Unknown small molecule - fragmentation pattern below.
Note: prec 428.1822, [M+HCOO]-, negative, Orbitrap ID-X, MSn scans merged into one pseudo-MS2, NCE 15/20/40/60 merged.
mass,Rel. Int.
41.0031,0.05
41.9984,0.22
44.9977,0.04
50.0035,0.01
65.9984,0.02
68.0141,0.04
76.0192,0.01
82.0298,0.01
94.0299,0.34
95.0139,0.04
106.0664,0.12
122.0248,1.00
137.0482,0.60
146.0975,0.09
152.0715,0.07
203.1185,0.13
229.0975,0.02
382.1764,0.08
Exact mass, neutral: 383.1845. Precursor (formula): C22H26N3O6-. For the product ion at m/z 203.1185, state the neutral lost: C10H11NO5. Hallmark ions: 41.9984 = cyanate. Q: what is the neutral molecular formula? C21H25N3O4. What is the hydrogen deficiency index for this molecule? 11. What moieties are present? lactam; methoxy; urea; benzene ring. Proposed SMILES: O=C1CC(CNC(=O)Nc2ccc(OC)c(OC)c2)CN1c1ccc(C)cc1.
